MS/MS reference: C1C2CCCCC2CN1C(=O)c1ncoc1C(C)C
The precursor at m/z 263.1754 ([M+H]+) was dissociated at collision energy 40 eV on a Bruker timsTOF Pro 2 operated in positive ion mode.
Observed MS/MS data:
m_z = [82.065, 96.009, 110.061, 126.128, 138.056]
RelativeIntensity = [12, 4, 7, 3, 100]
